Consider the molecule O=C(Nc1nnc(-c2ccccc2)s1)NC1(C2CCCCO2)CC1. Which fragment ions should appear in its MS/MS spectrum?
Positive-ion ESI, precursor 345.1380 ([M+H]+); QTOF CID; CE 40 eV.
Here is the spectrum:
75.0020 7
77.0394 2
79.0549 3
82.0658 3
85.0655 9
103.0421 4
104.0498 16
107.0859 2
119.0609 3
124.1123 4
125.0967 5
136.0220 15
142.1233 13
145.0402 3
161.0173 14
178.0439 80
204.0232 100
